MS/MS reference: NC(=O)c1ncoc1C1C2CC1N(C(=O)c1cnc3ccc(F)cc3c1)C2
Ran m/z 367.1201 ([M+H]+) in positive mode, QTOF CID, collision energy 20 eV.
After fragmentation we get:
# dominant, above 30% of base peak
174.0356 [C10H5FNO+], 367.1207 [C19H16FN4O3+]
# intermediate, 5-30%
151.0510, 203.0613 [C11H8FN2O+]
# minor, below 5%
134.0244, 137.0713 [C7H9N2O+], 149.0715 [C8H9N2O+], 176.0824, 350.0928 [C19H13FN3O3+]
CCS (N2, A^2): 181.4
